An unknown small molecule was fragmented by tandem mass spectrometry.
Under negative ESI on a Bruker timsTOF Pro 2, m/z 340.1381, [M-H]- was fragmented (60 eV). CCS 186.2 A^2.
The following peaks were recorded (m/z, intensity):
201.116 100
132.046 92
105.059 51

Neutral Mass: 341.1449
Fragments: 201.116 C13H15NO-; 132.046 C8H6NO-; 105.059 C7H7N-
Formula: C20H23NO2S
Smiles: O=C(Nc1cccc(CS(=O)Cc2ccccc2)c1)C1CCCC1
Name: N-[3-(phenylmethanesulfinylmethyl)phenyl]cyclopentanecarboxamide
